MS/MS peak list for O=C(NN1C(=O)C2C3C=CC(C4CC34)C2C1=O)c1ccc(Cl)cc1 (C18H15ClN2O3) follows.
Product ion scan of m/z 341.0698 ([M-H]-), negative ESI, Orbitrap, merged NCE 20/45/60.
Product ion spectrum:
**5–30 %** 188.071 [C11H10NO2-]
**> 30 %** 96.008 [C4H2NO2-] 249.006 [C11H6ClN2O3-] 341.069 [C18H14ClN2O3-]
